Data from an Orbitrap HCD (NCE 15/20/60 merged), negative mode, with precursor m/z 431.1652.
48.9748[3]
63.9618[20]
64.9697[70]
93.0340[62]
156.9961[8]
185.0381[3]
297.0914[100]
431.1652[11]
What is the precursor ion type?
[M-H]-
Neutral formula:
C22H28N2O5S
Output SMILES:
COc1ccc(CCS(=O)(=O)NCC2CCN(C(=O)Oc3ccccc3)CC2)cc1
